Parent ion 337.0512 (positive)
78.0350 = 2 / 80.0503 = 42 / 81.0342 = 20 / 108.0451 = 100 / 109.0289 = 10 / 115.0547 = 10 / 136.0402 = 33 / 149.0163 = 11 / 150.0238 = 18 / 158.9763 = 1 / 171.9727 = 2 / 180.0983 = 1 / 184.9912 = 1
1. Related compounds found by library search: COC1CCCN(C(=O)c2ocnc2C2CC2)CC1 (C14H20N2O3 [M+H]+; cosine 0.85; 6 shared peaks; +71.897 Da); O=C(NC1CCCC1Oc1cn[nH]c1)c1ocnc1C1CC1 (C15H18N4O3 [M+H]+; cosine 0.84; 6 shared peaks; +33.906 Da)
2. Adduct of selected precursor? [M+H]+
3. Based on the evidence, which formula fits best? C16H14Cl2N2O2
4. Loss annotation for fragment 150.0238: C7H8ClN2O2
5. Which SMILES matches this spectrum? O=C(NC1(c2ccc(Cl)c(Cl)c2)CC1)c1ocnc1C1CC1
6. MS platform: Bruker timsTOF Pro 2
7. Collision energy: 40 eV
8. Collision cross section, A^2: 178.0
